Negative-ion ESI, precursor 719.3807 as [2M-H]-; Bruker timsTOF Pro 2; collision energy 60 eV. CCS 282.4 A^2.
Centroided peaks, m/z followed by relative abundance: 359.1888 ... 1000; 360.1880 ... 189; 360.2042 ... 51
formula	C22H24N4O
fragments	359.1888 C22H23N4O-
